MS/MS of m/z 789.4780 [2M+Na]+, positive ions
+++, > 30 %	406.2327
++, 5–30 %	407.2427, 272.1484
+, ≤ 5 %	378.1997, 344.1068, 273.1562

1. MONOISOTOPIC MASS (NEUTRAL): 383.2434
2. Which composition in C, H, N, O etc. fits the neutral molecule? C20H29N7O
3. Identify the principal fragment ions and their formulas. 406.2327 C20H29N7NaO+, 272.1484 C12H19N5NaO+
4. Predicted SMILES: N(C)C(=O)c1nc(C)c(C)c(N2CCC(NCc3cc(C4CCC4)[nH]n3)C2)n1
5. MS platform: Bruker timsTOF Pro 2
6. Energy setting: 20/40/60 eV combined
7. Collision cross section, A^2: 273.6
